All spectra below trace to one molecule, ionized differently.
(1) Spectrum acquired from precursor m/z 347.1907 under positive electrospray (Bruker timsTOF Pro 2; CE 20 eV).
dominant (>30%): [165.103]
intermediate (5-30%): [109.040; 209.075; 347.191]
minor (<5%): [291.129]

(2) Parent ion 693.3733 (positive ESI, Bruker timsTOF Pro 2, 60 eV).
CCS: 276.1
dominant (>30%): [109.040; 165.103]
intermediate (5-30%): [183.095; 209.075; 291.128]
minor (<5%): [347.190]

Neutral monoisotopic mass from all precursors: 346.1834 from 347.1907 as [M+H]+, 346.1830 from 693.3733 as [2M+H]+.
formula	C18H26N4OS
fragments	from the [2M+H]+ precursor, 291.128 C14H19N4OS+; 209.075 C10H13N2OS+; 183.095 C9H15N2S+; 165.103 C9H13N2O+; 109.040 C5H5N2O+
smiles	Cc1cnc(C2CCN(C(=O)c3cn(C(C)(C)C)nc3C)CC2)s1
